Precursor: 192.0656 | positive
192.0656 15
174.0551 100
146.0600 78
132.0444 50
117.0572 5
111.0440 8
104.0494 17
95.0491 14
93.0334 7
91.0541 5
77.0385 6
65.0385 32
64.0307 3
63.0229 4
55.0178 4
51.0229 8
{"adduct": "[M+H]+", "candidate_formulas": "C10H9NO3 (+0.4 ppm), C8H11F2NS (+1.6 ppm), C5H10ClN5O (+4.9 ppm)", "formula": "C10H9NO3", "fragments": "174.0551 C10H8NO2+, 146.0600 C9H8NO+, 132.0444 C8H6NO+, 117.0572 C8H7N+, 104.0494 C7H6N+, 77.0385 C6H5+, 55.0178 C3H3O+", "neutral_losses": "H2O (water) to 174.0551; CH2O2 (formic acid (or H2O + CO)) to 146.0600; C2H4O2 (acetic acid) to 132.0444", "smiles": "O=C(O)CCc1nc2ccccc2o1", "instrument": "Orbitrap ID-X, MSn scans merged into one pseudo-MS2", "collision_energy": "merged NCE 20/30/40/60"}
